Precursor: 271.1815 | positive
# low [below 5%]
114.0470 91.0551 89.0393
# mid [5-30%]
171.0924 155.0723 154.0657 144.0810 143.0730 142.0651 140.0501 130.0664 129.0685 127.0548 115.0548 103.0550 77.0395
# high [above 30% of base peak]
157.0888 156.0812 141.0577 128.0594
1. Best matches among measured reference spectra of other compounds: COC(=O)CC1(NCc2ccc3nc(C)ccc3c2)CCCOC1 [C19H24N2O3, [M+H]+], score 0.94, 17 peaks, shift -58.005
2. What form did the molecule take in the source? [M+H]+
3. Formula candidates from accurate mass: C14H23FN2O2 (-0.5 ppm), C17H22N2O (+3.7 ppm), C7H20F2N8O (+5.2 ppm), C14H26N2OS (-8.7 ppm); 11 CHNOPSFCl formulas within 10 ppm
4. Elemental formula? C17H22N2O
5. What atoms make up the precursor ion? C17H23N2O+
6. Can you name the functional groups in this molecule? secondary amine, benzene ring, pyridine
7. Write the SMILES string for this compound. Cc1ccc2cc(CNC(C)C3CCOC3)ccc2n1
8. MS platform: Bruker timsTOF Pro 2
9. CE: 60 eV
10. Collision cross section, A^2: 169.5
